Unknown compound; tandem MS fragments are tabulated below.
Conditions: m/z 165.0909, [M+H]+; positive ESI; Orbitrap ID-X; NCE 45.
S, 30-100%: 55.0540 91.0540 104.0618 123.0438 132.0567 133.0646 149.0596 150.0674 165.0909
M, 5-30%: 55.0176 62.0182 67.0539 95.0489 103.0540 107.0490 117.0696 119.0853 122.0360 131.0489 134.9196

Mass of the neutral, [M+H]+ basis: 165.0909 - 1.0073 = 164.0836 Da
We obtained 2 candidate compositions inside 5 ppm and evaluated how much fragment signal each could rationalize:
C10H12O2 -0.6 ppm, 91%
C5H13ClN4 +4.6 ppm, 7%
Checked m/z 91.0540 again - fits C7H7+ under C10H12O2, nothing fits under C5H13ClN4.
Looks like C10H12O2 is the answer: fragments fit, -0.6 ppm, RDBE 5.
My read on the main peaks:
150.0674 C9H10O2+, loss of a methyl radical (CH3)
149.0596 C9H9O2+, loss of CH4
133.0646 C9H9O+, loss of CH4O
132.0567 C9H8O+, loss of CH5O
131.0489 C9H7O+, loss of CH6O
123.0438 C7H7O2+, loss of propene (C3H6)
104.0618 C8H8+, loss of C2H5O2
95.0489 C6H7O+, loss of C4H6O
91.0540 C7H7+, loss of C3H6O2 (methyl acetate or propionic acid)
Fragment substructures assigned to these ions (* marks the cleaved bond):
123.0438 *c1cccc(O)c(=O)c1
Any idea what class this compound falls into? Hydrocarbon derivatives > Tropones > Tropolones
What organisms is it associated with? Thujopsis dolabrata, Thuja plicata, Chamaecyparis obtusa and 5 more
The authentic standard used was hinokitiol, C10H12O2, SMILES CC(C)c1cccc(O)c(=O)c1.
